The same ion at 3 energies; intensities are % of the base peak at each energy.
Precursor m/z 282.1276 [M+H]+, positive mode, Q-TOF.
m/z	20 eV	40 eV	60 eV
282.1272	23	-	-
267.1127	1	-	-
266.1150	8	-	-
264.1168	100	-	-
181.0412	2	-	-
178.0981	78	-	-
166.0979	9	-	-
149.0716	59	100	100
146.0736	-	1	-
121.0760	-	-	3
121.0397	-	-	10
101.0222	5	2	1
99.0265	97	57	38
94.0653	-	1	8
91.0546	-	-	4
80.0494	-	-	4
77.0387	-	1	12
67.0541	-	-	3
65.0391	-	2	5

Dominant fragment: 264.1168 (C13H18N3OS+) at low energy, 149.0716 (C8H9N2O+) at high energy.
1. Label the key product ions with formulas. 264.1168 C13H18N3OS+; 178.0981 C9H12N3O+; 149.0716 C8H9N2O+; 99.0265 C5H7S+
2. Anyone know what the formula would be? C13H19N3O2S
3. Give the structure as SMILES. C1(O)(CNC(=O)c2[nH]nc3c2CCCC3)CCSC1
